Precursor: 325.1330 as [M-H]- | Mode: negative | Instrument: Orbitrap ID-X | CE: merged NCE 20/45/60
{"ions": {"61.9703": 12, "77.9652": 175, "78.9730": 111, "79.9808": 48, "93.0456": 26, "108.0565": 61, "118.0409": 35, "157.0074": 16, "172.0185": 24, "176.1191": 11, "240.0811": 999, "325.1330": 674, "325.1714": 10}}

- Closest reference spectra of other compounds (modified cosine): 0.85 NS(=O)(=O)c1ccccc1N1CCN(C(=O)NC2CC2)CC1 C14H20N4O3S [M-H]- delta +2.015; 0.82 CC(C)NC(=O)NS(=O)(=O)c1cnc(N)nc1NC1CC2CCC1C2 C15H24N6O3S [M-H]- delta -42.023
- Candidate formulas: C14H22N4O3S (-3.0 ppm), C14H19FN4O4 (+3.8 ppm), C14H19F5N2O (-4.5 ppm); 20 CHNOPSFCl formulas within 5 ppm
- Composition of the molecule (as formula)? C14H22N4O3S
- Assign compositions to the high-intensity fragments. 240.0811 C10H14N3O2S-, 79.9808 H2NO2S-, 78.9730 HNO2S-, 77.9652 NO2S-
- Molecular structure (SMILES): CC(C)NC(=O)NS(=O)(=O)c1cnccc1N1CCCCC1
